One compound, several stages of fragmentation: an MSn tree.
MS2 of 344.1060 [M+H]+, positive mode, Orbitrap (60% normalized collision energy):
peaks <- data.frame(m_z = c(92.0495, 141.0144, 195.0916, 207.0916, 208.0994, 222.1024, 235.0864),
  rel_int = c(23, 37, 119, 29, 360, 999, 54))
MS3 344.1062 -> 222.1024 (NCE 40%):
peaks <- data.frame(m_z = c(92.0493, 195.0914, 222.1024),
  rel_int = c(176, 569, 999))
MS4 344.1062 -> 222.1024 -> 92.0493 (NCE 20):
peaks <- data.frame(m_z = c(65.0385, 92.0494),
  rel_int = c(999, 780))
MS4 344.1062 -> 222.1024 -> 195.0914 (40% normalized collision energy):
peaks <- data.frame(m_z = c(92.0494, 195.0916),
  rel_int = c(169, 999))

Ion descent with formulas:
C17H18N3O3S+ -(C3H6O3S)-> C14H12N3+ -(CHN)-> C13H11N2+
Formula	C17H17N3O3S
Smiles	CS(=O)(=O)CC(=O)NCc1ccc(-n2cnc3ccccc32)cc1
